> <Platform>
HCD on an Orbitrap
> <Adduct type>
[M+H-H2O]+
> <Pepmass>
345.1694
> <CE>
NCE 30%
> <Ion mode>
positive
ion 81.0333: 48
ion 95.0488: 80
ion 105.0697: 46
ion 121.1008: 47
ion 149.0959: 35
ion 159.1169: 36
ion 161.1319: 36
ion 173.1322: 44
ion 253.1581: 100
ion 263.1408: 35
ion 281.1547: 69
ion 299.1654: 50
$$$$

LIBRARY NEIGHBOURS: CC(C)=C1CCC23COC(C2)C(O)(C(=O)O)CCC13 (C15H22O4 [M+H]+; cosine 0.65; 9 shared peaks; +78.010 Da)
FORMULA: C20H26O6
CLASS: Terpene lactones
NAME: Teukotschyn
SMILES: CC1CC(O)C23COC(O)C2CCCC3C12CC(c1ccoc1)OC2=O
MAIN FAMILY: Lamiaceae
